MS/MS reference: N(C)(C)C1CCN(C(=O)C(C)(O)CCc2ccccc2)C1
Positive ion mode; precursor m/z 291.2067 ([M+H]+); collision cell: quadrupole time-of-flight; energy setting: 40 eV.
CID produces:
            n      m/z (Th)    norm. int.
            1       91.0546           100
            2      131.0860            18
            3       87.0924            15
            4      113.0714            10
            5       70.0659             8
            6       98.0971             5
            7      115.1234             5
            8      159.0810             3
CCS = 162.5
